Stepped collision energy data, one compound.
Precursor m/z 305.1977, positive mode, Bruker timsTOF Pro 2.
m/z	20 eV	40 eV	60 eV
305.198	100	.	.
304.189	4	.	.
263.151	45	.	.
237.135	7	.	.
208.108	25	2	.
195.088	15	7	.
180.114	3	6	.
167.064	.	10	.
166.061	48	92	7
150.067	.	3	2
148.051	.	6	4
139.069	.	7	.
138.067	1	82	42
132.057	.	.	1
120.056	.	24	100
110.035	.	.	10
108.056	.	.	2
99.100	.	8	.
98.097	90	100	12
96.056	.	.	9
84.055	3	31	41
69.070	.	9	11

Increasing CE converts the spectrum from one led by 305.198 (C16H25N4O2+) to one led by 120.056 (C6H6N3+).
{"adduct": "[M+H]+", "fragments": "263.151 C13H19N4O2+; 208.108 C10H14N3O2+; 195.088 C8H11N4O2+; 166.061 C7H8N3O2+; 138.067 C6H8N3O+; 120.056 C6H6N3+; 110.035 C4H4N3O+; 98.097 C6H12N+", "formula": "C16H24N4O2", "smiles": "CC(C)n1nccc1NC(=O)C1CC(=O)N(C2CCCC2)C1"}
